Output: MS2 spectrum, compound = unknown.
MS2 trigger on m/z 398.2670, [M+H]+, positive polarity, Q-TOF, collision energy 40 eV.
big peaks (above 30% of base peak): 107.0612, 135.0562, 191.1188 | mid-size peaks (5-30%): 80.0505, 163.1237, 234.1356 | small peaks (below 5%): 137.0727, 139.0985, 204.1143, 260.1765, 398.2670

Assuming [M+H]+, what neutral mass results? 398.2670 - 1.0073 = 397.2597 Da.
Mass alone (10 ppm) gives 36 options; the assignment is C21H31N7O, error +1.8 ppm, RDBE 10.
Reading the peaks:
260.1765 C15H22N3O+, loss of C6H10N4
234.1356 C11H16N5O+, loss of C10H16N2
191.1188 C11H15N2O+, loss of C10H17N5
163.1237 C10H15N2+, loss of C11H17N5O
135.0562 C7H7N2O+, loss of C14H25N5
107.0612 C6H7N2+, loss of C15H25N5O
80.0505 C5H6N+, loss of C16H26N6O
Which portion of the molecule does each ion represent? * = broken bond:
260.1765 *C1CCN(C(=O)c2cnn(C(C)CC)c2C2CC2)C1
234.1356 *C(=O)N1CCC(N(C)Cc2nccc(N)n2)C1
191.1188 *C(=O)c1cnn(C(C)CC)c1C1CC1
163.1237 *c1cnn(C(C)CC)c1C1CC1
Compound: CCC(C)n1ncc(C(=O)N2CCC(N(C)Cc3nccc(N)n3)C2)c1C1CC1; Formula: C21H31N7O
